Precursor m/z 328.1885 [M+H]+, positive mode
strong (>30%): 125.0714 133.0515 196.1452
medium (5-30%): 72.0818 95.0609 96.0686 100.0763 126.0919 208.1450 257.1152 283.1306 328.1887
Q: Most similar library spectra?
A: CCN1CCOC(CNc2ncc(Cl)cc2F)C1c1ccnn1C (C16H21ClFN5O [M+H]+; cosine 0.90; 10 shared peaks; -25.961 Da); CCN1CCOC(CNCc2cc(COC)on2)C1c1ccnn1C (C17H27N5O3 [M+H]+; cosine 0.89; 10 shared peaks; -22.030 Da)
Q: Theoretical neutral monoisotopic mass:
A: 327.1808
Q: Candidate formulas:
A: C16H21N7O (+1.4 ppm), C16H29N3S2 (+2.9 ppm), C18H30ClNS (+7.6 ppm); 31 CHNOPSFCl formulas within 10 ppm
Q: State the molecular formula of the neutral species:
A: C16H21N7O
Q: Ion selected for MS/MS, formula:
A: C16H22N7O+
Q: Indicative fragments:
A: 100.0763 = methylene-morpholinium
Q: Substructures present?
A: tertiary amine; nitrile; morpholine; pyrazole; pyrimidine
Q: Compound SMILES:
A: CCN1CCOC(CNc2nccc(C#N)n2)C1c1ccnn1C
Q: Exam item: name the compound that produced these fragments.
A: 2-({[(2S,3S)-4-ethyl-3-(1-methyl-1H-pyrazol-5-yl)morpholin-2-yl]methyl}amino)pyrimidine-4-carbonitrile
Q: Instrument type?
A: Bruker timsTOF Pro 2
Q: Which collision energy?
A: stepped 20/40/60 eV
Q: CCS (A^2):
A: 175.5
